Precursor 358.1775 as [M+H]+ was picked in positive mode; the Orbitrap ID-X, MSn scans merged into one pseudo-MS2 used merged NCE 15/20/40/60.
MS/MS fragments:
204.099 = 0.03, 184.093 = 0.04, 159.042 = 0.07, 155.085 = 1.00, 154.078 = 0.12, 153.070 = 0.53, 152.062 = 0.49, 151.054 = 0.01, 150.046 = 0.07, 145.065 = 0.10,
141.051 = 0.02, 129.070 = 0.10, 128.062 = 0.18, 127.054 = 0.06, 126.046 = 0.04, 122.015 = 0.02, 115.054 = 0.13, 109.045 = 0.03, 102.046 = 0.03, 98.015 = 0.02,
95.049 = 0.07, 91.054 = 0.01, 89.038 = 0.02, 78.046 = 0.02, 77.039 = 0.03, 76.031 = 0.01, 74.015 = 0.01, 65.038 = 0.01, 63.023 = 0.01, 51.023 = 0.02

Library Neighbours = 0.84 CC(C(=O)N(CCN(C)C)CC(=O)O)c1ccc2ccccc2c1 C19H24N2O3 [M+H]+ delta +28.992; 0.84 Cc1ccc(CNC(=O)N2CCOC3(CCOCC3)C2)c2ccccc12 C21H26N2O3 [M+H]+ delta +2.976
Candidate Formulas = C20H19N7 (+0.1 ppm), C22H22F3N (-0.6 ppm), C17H28FN3S2 (-1.8 ppm), C15H29ClFNO5 (-4.5 ppm); 26 CHNOPSFCl formulas within 5 ppm
Formula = C22H22F3N
Precursor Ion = C22H23F3N+
Smiles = c1ccc2c(C(C)NCCCc3cccc(C(F)(F)F)c3)cccc2c1
Name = Cinacalcet
